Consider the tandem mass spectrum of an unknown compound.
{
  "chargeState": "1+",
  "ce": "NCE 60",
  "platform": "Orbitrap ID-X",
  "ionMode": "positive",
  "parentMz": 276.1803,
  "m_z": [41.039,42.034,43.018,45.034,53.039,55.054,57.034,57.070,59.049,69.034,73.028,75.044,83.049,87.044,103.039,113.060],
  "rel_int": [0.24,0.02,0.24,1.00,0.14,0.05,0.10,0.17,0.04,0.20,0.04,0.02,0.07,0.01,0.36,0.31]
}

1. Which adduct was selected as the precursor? [M+NH4]+
2. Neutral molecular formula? C13H22O5
3. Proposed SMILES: C#CCOCCOCCOCC(=O)OC(C)(C)C
4. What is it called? PROPARGYL-PEG2-CH2CO2TBU
